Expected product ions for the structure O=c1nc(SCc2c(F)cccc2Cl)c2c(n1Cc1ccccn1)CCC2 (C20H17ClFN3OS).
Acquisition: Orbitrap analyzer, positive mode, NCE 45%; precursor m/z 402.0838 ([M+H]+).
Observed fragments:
ProductMz	Relative intensity	label
93.0569	14	C6H7N+
94.0647	2	C6H8N+
143.0055	100	C7H5ClF+
167.0272	5	C7H7N2OS+
226.0977	3	C13H12N3O+
259.0776	5	C13H13N3OS+
